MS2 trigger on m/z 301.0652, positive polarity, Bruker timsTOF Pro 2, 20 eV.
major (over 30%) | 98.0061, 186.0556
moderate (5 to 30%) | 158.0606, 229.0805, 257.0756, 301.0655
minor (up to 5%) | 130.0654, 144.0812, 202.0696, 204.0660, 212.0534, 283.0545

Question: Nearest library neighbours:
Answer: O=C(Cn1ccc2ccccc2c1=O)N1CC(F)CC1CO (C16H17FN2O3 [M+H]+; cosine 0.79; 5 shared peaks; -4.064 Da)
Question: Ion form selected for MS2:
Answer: [M+H]+
Question: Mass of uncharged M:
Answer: 300.0569
Question: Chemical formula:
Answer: C15H12N2O3S
Question: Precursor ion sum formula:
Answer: C15H13N2O3S+
Question: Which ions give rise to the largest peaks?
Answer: 283.0545 C15H11N2O2S+; 257.0756 C14H13N2OS+; 186.0556 C11H8NO2+; 158.0606 C10H8NO+; 98.0061 C4H4NS+
Question: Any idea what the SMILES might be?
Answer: Cc1ccc(-c2ocnc2C(=O)OCc2nccs2)cc1
